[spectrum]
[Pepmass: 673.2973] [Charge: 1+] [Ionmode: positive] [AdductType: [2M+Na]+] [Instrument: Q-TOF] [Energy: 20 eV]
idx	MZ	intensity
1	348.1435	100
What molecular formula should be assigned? C17H19N5O2. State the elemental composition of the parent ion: C34H38N10NaO4+. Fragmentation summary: 348.1435 C17H19N5NaO2+.
